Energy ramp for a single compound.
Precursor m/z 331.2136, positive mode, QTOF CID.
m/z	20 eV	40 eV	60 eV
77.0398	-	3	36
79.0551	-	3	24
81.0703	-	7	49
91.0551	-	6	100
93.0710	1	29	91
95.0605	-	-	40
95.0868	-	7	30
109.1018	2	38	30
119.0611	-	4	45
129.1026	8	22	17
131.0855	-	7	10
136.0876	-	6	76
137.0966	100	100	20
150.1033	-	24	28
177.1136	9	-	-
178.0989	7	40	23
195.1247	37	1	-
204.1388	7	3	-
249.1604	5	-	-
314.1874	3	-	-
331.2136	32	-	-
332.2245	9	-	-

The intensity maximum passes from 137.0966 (C9H13O+) at low energy to 91.0551 (C7H7+) at high energy.
Question: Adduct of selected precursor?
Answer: [M+H]+
Question: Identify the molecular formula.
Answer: C18H26N4O2
Question: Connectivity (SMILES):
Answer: CC1CCC(=CC(=O)NC2CCC(=O)NC2c2ccnn2C)CC1
